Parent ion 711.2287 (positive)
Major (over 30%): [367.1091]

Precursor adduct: [2M+Na]+. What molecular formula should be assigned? C18H20N2O3S. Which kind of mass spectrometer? Bruker timsTOF Pro 2. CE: 20 eV. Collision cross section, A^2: 256.6.
